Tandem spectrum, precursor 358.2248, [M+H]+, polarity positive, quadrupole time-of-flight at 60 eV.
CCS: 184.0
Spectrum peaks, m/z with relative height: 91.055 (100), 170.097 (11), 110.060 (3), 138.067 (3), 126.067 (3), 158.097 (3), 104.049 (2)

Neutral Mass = 357.2165
Formula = C19H27N5O2
Fragments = 170.097 C12H12N+; 110.060 C6H8NO+; 91.055 C7H7+
Diagnostic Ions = 91.055 = benzyl/tropylium
Groups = alcohol; tertiary amine; benzene ring; pyrrolidine
Smiles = C1OCCn2c1nnc2CN(C)CC1(O)CCN(Cc2ccccc2)C1
